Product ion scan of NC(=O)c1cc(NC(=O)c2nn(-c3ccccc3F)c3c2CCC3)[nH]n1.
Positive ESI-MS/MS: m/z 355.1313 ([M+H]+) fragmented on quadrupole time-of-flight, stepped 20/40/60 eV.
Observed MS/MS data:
**intense** 229.078 [C13H10FN2O+]
**moderate** 135.048; 338.105 [C17H13FN5O2+]; 355.132 [C17H16FN6O2+]
**faint** 173.051 [C10H6FN2+]; 201.083 [C12H10FN2+]; 264.094; 320.094 [C17H11FN5O+]
CCS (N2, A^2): 188.4
